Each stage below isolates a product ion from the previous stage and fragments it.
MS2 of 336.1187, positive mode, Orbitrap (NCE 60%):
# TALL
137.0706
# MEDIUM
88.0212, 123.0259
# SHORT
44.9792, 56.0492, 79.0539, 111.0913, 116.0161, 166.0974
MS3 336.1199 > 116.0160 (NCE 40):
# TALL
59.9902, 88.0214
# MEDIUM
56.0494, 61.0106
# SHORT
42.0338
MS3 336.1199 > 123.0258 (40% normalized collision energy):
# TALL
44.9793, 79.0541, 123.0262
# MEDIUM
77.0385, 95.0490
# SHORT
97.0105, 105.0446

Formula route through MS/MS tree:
C16H22N3OS2+ -(C12H16N2S)-> C4H6NOS+
C16H22N3OS2+ -(C9H15N3OS)-> C7H7S+
{"adduct": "[M+H]+", "formula": "C16H21N3OS2", "smiles": "Cc1nn(C)c(C)c1C(=O)N1CCSC(c2cccs2)CC1"}
